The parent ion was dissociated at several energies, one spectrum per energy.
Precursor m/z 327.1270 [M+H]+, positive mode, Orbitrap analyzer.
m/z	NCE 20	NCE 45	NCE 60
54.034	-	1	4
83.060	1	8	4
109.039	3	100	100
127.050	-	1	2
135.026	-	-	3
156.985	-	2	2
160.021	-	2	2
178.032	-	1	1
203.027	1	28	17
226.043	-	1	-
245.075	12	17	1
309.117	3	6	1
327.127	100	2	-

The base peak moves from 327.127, C17H19N4OS+, at the lowest energy to 109.039, C5H5N2O+, at the highest.
Fragments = 245.075 C13H13N2OS+, 203.027 C10H7N2OS+, 109.039 C5H5N2O+
Formula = C17H18N4OS
Smiles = c1cc(C(C)C)ccc1-c1csc(NC(=O)c2ccnn2C)n1
